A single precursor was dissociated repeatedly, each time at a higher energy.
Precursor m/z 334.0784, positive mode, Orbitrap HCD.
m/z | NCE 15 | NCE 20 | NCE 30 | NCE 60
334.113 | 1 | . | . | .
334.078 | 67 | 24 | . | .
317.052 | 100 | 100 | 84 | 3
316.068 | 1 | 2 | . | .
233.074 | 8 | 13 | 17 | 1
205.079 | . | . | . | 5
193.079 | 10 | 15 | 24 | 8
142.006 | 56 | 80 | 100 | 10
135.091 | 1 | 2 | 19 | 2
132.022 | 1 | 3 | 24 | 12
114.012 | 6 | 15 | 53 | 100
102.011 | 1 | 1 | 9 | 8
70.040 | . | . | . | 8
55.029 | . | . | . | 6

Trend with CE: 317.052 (C14H13N4OS2+) dominant early, 114.012 (C3H4N3S+) dominant late.
{"adduct": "[M+H]+", "fragments": "317.052 C14H13N4OS2+, 233.074 C12H13N2OS+, 193.079 C10H13N2S+, 142.006 C4H4N3OS+, 114.012 C3H4N3S+", "formula": "C14H15N5OS2", "smiles": "CC1CCc2c(sc(NC(=O)CSc3ncn[nH]3)c2C#N)C1", "name": "N-(3-cyano-6-methyl-4,5,6,7-tetrahydro-1-benzothiophen-2-yl)-2-(4H-1,2,4-triazol-3-ylsulfanyl)acetamide"}
